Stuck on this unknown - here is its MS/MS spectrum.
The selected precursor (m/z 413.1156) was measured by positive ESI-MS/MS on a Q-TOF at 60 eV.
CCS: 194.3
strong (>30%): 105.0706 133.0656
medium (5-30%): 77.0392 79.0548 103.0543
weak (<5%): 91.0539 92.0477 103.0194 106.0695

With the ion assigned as [M+H]+, the free molecule has mass 413.1156 - 1.0073 = 412.1083.
Exam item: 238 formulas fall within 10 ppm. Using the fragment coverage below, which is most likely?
C15H21N6O4PS +0.2 ppm, 100%
C14H23ClF2N6S2 +0.2 ppm, 100%
C16H21ClN6O3S -0.3 ppm, 100%
C21H20N2O5S -2.4 ppm, 100%
The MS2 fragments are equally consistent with C21H20N2O5S and with C15H21N6O4PS; C21H20N2O5S is the formula (-2.4 ppm, RDBE 13).
The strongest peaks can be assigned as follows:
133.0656 C9H9O+, loss of C12H12N2O4S
105.0706 C8H9+, loss of C13H12N2O5S
103.0543 C8H7+, loss of C13H14N2O5S
79.0548 C6H7+, loss of C15H14N2O5S
77.0392 C6H5+, loss of C15H16N2O5S; phenyl
Proposed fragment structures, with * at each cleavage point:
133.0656 *C1CCOc2ccccc21
The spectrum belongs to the C21H20N2O5S compound O=C(NC1CCOc2ccccc21)c1cccc(S(=O)(=O)NCc2ccco2)c1.
Note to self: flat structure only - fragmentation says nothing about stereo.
